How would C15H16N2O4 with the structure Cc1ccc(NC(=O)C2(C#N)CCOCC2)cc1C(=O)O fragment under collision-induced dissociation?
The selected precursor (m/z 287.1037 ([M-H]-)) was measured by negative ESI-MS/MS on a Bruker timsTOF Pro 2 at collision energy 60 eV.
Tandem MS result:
80.014   24 (C4H2NO-)
80.050   5 (C5H6N-)
90.035   2 (C6H4N-)
106.029   3 (C6H4NO-)
108.046   100 (C6H6NO-)
110.061   68 (C6H8NO-)
132.045   3 (C8H6NO-)
